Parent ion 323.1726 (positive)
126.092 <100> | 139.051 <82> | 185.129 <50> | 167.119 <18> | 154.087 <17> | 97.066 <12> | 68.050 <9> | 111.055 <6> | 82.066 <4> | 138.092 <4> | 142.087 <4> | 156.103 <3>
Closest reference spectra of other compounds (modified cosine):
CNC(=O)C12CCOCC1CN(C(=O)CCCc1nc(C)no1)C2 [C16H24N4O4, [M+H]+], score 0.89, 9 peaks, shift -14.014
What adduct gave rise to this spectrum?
[M+H]+
Possible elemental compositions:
C14H27ClN2O4 (-1.9 ppm), C15H22N4O4 (+3.8 ppm), C15H23ClN6 (-6.0 ppm); 29 CHNOPSFCl formulas within 10 ppm
MolecularFormula:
C15H22N4O4
Can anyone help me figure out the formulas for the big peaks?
185.129 C9H17N2O2+; 139.051 C6H7N2O2+; 126.092 C7H12NO+
Substructures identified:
amide, pyrrolidine
Proposed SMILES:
C(Cc1nc(C)no1)C(=O)N1CC2COCCC2(C(=O)NC)C1
Instrument:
Bruker timsTOF Pro 2
CE:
40 eV
